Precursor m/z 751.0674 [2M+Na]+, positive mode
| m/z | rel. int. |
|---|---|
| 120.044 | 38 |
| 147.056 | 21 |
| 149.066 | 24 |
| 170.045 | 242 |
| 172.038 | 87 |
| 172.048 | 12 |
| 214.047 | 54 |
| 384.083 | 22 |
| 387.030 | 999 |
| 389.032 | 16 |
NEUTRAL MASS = 364.0397
FORMULA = C15H13ClN4O3S
PRECURSOR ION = C30H26Cl2N8NaO6S2+
SMILES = COc1ccc(-n2nnnc2S(=O)(=O)Cc2cccc(Cl)c2)cc1
INSTRUMENT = Bruker timsTOF Pro 2
COLLISION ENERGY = 20/40/60 eV combined
CCS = 260.3
